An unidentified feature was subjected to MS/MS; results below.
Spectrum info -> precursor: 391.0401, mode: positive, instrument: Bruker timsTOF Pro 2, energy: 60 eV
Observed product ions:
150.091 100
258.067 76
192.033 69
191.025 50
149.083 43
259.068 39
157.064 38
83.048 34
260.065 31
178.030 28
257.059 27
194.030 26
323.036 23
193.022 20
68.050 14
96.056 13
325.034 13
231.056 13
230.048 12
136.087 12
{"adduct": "[M+H]+", "neutral_mass": "390.0320", "precursor_ion": "C14H17Cl2N4O3S+", "fragments": "323.036 C13H12ClN4O2S+, 136.087 C7H10N3+, 96.056 C4H6N3+, 68.050 C4H6N+", "formula": "C14H16Cl2N4O3S", "rdbe": "8", "groups": "methoxy, sulfonamide, benzene ring, aryl chloride", "smiles": "COCc1nc2n(n1)CCCC2NS(=O)(=O)c1cc(Cl)ccc1Cl"}
